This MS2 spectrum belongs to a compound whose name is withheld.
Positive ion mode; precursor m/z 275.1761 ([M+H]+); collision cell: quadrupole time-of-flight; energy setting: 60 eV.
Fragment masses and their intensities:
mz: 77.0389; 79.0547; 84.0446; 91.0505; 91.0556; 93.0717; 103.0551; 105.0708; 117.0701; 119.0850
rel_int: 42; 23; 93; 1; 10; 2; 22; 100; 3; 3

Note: [M+H]+ assumed; M = 275.1761 - 1.0073 = 274.1688 Da.
Even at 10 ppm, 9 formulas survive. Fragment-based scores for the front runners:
C9H22N8S 0.0 ppm, 90%
C13H23FN2O3 -1.6 ppm, 40%
C16H22N2O2 +2.5 ppm, 99%
C9H19FN8O +8.2 ppm, 92%
C13H26N2O2S -9.8 ppm, 40%
Looks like C16H22N2O2 is the answer: fragments fit, +2.5 ppm, RDBE 7.
Interpretation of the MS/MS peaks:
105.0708 C8H9+, loss of C8H14N2O2
103.0551 C8H7+, loss of C8H16N2O2
91.0556 C7H7+, loss of C9H16N2O2; benzyl/tropylium
84.0446 C4H6NO+, loss of C12H17NO
79.0547 C6H7+, loss of C10H16N2O2
77.0389 C6H5+, loss of C10H18N2O2; phenyl
Portions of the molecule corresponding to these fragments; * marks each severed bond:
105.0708 *Cc1ccccc1C
103.0551 *Cc1ccccc1C
91.0556 *c1ccccc1C
84.0446 *C1CCC(=O)N1
We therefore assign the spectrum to Cc1ccccc1CC(C)(C)NC(=O)C1CCC(=O)N1, a compound of formula C16H22N2O2.
